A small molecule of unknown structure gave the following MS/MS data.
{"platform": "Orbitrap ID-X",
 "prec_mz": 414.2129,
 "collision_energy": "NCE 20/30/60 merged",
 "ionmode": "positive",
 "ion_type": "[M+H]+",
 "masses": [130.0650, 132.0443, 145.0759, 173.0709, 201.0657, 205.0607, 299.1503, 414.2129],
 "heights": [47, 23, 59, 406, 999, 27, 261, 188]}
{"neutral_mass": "413.2063", "precursor_ion": "C21H28N5O4+", "fragments": "299.1503 C16H19N4O2+; 201.0657 C11H9N2O2+; 173.0709 C10H9N2O+", "formula": "C21H27N5O4", "rdbe": "11", "groups": "amide; tertiary amine; benzene ring; piperazine; morpholine; imidazole", "name": "5-methyl-1-(4-{4-[2-(morpholin-4-yl)-2-oxoethyl]piperazine-1-carbonyl}phenyl)-2,3-dihydro-1H-imidazol-2-one", "smiles": "N1(CC(=O)N2CCOCC2)CCN(C(=O)c2ccc(-n3c(C)c[nH]c3=O)cc2)CC1"}
